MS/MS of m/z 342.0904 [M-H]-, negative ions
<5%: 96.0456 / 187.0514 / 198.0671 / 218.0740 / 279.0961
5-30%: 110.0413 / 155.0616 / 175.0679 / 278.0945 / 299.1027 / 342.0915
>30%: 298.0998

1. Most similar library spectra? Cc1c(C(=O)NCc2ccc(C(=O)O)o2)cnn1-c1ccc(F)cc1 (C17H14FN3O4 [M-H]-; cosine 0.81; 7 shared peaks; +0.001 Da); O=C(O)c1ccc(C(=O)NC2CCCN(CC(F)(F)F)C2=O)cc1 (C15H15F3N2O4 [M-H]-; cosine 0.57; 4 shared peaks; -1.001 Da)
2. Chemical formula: C17H14FN3O4
3. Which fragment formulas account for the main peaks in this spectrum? 298.0998 C16H13FN3O2-, 218.0740 C11H9FN3O-, 187.0514 C10H7N2O2-, 175.0679 C10H8FN2-, 155.0616 C10H7N2-
4. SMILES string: Cc1c(C(=O)NCc2ccc(C(=O)O)o2)cnn1-c1ccccc1F
5. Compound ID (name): 5-({[1-(2-fluorophenyl)-5-methyl-1H-pyrazol-4-yl]formamido}methyl)furan-2-carboxylic acid
6. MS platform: Bruker timsTOF Pro 2
7. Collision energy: 20 eV
8. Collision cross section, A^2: 180.4
